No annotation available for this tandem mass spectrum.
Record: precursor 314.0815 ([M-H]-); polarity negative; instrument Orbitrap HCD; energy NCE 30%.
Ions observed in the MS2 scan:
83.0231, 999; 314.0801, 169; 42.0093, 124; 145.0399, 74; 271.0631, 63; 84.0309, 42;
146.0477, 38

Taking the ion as [M-H]-, the neutral mass is 314.0815 + 1.0073 = 315.0888 Da.
Accurate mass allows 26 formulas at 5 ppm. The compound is C15H14ClN5O (+0.3 ppm, 11 rings plus double bonds).
Going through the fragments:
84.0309 CH2N5-, loss of C14H11ClO
83.0231 CHN5-, loss of C14H12ClO
Candidate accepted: Clc1ccc(COc2ccc(CNc3nn[nH]n3)cc2)cc1, C15H14ClN5O.
